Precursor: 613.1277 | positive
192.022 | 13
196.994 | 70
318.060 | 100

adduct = [2M+Na]+
neutral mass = 295.0701
formula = C14H17NO2S2
precursor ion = C28H34N2NaO4S4+
fragments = 318.060 C14H17NNaO2S2+; 192.022 C8H9NaO2S+
rdbe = 7
smiles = CCc1nc(CS(=O)Cc2cccc(OC)c2)cs1
instrument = Bruker timsTOF Pro 2
collision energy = 40 eV
ccs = 234.4
